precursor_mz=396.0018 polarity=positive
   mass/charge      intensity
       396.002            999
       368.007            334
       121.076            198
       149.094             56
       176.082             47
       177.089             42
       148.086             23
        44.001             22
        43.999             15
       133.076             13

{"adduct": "[M+H]+", "neutral_mass": "394.9939", "formula": "C15H14BrN3O3S", "groups": "lactam; sulfonamide; benzene ring; pyridine; piperazine; aryl bromide", "smiles": "O=C1CN(S(=O)(=O)c2ccc(Br)cc2)CCN1c1ccccn1", "instrument": "Orbitrap ID-X", "collision_energy": "20% (normalized)"}
